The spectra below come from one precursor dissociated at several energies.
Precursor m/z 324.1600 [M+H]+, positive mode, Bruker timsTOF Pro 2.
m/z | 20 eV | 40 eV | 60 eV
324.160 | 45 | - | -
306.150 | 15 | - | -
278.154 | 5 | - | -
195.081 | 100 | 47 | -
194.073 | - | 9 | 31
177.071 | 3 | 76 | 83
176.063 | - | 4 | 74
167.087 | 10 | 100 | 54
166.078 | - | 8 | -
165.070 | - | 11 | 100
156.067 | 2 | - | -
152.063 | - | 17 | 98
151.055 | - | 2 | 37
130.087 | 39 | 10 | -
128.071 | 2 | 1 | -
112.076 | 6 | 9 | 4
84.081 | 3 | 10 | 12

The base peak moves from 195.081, C14H11O+, at the lowest energy to 165.070, C13H9+, at the highest.
FRAGMENTS: 306.150 C20H20NO2+; 195.081 C14H11O+; 194.073 C14H10O+; 177.071 C14H9+; 176.063 C14H8+; 167.087 C13H11+; 165.070 C13H9+; 152.063 C12H8+
FORMULA: C20H21NO3
NAME: 1-[2-(naphthalen-2-yl)cyclopropanecarbonyl]piperidine-3-carboxylic acid
SMILES: N1(C(=O)C2CC2c2ccc3ccccc3c2)CCCC(C(=O)O)C1
